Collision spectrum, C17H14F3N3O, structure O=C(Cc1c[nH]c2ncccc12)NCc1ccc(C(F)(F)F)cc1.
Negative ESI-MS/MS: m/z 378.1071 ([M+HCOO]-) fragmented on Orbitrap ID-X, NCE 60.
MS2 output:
mz <- c(131.060, 129.045, 145.026, 117.045, 147.055)
intensity <- c(999, 681, 309, 294, 126)
ann <- c("C8H7N2-", "C8H5N2-", "C7H4F3-", "C7H5N2-", NA)
